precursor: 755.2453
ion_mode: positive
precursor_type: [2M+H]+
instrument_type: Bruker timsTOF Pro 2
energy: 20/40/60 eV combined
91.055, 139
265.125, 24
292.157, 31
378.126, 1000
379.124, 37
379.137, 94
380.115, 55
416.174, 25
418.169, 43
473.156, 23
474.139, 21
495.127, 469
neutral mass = 377.1198
precursor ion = C42H39N6O4S2+
fragments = 91.055 C7H7+
diagnostic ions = 91.055 = benzyl/tropylium
formula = C21H19N3O2S
rdbe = 14
groups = thioether; benzene ring
smiles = c1(SCc2cc(=O)oc3cc(C)ccc23)nnc(C)n1Cc1ccccc1
